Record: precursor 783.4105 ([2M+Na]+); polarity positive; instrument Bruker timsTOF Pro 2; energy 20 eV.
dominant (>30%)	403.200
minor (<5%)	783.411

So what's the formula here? C23H28N2O3. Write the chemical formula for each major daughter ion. 403.200 C23H28N2NaO3+. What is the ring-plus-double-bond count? 11.
